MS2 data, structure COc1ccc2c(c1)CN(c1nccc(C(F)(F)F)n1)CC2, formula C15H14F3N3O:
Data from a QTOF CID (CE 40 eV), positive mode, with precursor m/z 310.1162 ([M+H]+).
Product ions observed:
m/z 79.0542 (12)
m/z 91.0544 (19)
m/z 103.0546 (13)
m/z 105.0703 (48)
m/z 120.0572 (10)
m/z 132.0572 (19)
m/z 135.0809 (100)
m/z 147.0809 (22)
m/z 156.0373 (14)
m/z 176.0434 (92)
m/z 263.0669 (10)
m/z 278.0896 (11)
CCS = 169.6
